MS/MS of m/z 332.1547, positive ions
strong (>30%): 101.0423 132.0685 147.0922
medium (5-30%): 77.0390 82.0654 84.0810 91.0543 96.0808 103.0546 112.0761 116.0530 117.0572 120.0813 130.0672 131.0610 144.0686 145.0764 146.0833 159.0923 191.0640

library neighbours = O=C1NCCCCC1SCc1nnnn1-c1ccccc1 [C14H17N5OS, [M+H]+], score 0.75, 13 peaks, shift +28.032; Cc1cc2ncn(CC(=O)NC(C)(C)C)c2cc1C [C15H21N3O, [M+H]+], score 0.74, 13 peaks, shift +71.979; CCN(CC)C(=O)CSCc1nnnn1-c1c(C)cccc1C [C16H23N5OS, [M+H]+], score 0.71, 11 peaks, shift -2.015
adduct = [M+H]+
neutral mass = 331.1467
candidate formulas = C16H21N5OS (+2.2 ppm), C14H23FN3O3P (+4.0 ppm), C15H25NO5S (+6.3 ppm); 42 CHNOPSFCl formulas within 10 ppm
formula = C16H21N5OS
smiles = Cc1cccc(C)c1-n1nnnc1CSC1CCCCNC1=O
instrument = Bruker timsTOF Pro 2
collision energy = 60 eV
ccs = 176.1
